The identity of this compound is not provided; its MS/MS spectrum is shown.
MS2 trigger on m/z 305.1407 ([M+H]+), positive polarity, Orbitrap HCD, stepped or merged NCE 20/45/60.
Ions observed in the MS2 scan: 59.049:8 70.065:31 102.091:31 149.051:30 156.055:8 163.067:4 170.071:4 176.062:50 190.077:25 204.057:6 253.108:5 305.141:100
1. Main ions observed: 204.057 C10H7FN3O+, 190.077 C10H9FN3+, 176.062 C9H7FN3+, 156.055 C9H6N3+, 149.051 C8H6FN2+, 102.091 C5H12NO+, 70.065 C4H8N+, 59.049 C3H7O+
2. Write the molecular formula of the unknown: C15H17FN4O2
3. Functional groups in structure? lactam, methoxy, aniline nitrogen, benzene ring, piperazine, pyrimidine, aryl fluoride
4. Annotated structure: COCCN1CCN(c2ncnc3cccc(F)c23)CC1=O
